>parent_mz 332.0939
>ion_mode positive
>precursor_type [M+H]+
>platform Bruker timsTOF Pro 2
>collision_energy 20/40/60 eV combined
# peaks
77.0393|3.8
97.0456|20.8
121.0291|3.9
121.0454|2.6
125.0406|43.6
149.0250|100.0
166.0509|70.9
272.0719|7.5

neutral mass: 331.0856
formula: C17H14FNO5
rdbe: 11
groups: carboxylic acid; amide; benzene ring; aryl fluoride
smiles: O=C(O)CC(NC(=O)c1cccc2c1OCO2)c1ccc(F)cc1
